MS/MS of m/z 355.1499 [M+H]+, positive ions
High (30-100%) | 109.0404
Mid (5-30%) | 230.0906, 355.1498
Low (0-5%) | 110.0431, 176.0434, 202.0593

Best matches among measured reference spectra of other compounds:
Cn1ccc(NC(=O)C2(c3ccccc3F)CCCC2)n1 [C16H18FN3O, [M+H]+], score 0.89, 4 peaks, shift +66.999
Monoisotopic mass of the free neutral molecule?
354.1416
What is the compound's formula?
C15H17F3N6O
Annotated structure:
Cn1cc(C(=O)NC2CCN(c3nccc(C(F)(F)F)n3)CC2)cn1
Instrument:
Bruker timsTOF Pro 2
CE:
20/40/60 eV combined
CCS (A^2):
181.2
